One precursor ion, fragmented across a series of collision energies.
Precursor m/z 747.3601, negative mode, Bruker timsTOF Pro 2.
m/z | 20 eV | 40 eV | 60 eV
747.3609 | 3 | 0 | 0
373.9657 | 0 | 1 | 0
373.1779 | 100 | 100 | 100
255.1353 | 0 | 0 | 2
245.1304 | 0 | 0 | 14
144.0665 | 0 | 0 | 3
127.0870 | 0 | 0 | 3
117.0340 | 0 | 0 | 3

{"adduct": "[2M-H]-", "formula": "C20H26N2O5", "smiles": "O=C(Cc1ccccc1)N1CCCC(C(=O)N2CCC(O)(C(=O)O)CC2)C1"}
